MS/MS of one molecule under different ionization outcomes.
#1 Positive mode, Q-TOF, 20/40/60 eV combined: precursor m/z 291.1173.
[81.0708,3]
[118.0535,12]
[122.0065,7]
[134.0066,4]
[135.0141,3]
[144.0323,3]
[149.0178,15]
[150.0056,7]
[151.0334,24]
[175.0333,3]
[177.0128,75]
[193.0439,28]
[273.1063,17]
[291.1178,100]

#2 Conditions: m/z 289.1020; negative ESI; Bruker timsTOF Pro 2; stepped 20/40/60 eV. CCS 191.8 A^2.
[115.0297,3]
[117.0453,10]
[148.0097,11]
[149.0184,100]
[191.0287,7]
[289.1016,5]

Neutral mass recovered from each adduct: 290.1100 from 291.1173 as [M+H]+, 290.1093 from 289.1020 as [M-H]-.
- Composition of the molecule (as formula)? C15H18N2O2S
- Can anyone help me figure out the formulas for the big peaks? from the [M+H]+ precursor, 273.1063 C15H17N2OS+, 193.0439 C9H9N2OS+, 177.0128 C8H5N2OS+, 151.0334 C7H7N2S+, 149.0178 C7H5N2S+
- Deduced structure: O=C(CC1(O)CCCCC1)Nc1ccc2sncc2c1
